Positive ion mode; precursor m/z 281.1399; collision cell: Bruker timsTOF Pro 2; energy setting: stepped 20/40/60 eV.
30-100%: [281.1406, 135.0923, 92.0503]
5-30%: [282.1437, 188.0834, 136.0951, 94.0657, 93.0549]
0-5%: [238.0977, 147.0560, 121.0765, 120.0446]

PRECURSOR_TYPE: [M+H]+. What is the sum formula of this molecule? C16H16N4O. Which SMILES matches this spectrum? CN(Cc1cccnc1)Cc1nc2ccccc2c(=O)[nH]1.
